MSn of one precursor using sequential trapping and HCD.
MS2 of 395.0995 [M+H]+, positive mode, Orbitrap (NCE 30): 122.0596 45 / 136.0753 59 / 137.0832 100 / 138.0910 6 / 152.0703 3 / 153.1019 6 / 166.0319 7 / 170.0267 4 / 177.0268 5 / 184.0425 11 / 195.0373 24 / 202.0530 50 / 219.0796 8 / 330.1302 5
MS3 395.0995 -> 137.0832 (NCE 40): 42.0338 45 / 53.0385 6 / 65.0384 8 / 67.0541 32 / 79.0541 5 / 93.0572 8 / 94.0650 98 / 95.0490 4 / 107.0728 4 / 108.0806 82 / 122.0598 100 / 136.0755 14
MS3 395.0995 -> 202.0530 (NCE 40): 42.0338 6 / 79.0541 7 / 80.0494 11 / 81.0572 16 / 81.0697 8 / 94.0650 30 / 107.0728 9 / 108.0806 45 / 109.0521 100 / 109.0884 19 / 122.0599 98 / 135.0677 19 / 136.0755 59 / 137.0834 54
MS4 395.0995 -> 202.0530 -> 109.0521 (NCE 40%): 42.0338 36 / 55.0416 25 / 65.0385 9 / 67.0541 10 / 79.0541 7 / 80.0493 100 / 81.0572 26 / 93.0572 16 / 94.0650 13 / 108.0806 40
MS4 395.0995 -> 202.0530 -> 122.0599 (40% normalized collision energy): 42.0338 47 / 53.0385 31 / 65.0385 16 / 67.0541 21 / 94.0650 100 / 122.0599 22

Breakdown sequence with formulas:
C14H18F3N4O4S+ -(C6H6F3N3O)-> C8H12NO3S+ -(C2H5O2S)-> C6H7NO+
C14H18F3N4O4S+ -(C6H6F3N3O)-> C8H12NO3S+ -(CH4O2S)-> C7H8NO+
Elemental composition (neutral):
C14H17F3N4O4S
Deduced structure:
CNC(=O)C1CCS(=O)(=O)C12CN(C(=O)c1n[nH]c(C(F)(F)F)c1C)C2
